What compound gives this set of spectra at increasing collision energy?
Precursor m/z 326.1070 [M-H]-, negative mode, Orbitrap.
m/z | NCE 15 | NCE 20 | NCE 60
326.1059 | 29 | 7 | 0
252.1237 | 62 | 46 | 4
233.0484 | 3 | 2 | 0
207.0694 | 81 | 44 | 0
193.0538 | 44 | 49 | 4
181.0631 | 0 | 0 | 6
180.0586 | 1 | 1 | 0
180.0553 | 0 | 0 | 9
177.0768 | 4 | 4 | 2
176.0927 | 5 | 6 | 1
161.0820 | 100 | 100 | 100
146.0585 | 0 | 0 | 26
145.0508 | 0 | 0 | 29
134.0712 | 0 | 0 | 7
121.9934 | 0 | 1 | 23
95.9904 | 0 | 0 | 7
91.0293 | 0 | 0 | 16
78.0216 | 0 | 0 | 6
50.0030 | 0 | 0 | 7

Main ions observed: 193.0538 C8H9N4S-; 161.0820 C8H9N4-; 146.0585 C7H6N4-; 145.0508 C7H5N4-
Deduce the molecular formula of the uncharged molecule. C16H17N5OS
Structure, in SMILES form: CC(C)c1nnc2ccc(SCC(=O)Nc3ccccc3)nn12
